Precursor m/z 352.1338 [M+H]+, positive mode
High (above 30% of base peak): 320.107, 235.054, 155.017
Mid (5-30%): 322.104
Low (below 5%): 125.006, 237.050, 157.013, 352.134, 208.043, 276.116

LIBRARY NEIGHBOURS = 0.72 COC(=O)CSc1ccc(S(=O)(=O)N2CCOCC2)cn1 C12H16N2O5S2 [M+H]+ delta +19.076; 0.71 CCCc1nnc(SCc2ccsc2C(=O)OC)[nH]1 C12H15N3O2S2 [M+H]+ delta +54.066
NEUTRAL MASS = 351.1253
CANDIDATE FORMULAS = C16H21N3O4S (+3.5 ppm), C11H19F2N7O2S (-6.8 ppm), C11H25ClF2N3O3P (-7.1 ppm); 74 CHNOPSFCl formulas within 10 ppm
FORMULA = C16H21N3O4S
FRAGMENTS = 320.107 C15H18N3O3S+; 155.017 C7H7O2S+; 125.006 C6H5OS+
GROUPS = amide, methoxy, morpholine, thiophene
SMILES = c1(C(=O)N2CCOCC2c2nnc(C(C)C)o2)sccc1COC
NAME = 4-[3-(methoxymethyl)thiophene-2-carbonyl]-3-[5-(propan-2-yl)-1,3,4-oxadiazol-2-yl]morpholine
INSTRUMENT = Bruker timsTOF Pro 2
COLLISION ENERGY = 20 eV
CCS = 178.2
